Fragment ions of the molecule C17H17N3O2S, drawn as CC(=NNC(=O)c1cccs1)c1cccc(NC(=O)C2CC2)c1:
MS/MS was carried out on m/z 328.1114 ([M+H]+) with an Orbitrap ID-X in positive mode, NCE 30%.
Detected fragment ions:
69.0334 8, 110.9897 100, 125.0167 7, 176.0818 6
178.0861 3, 201.1020 46, 260.0850 6, 328.1108 10
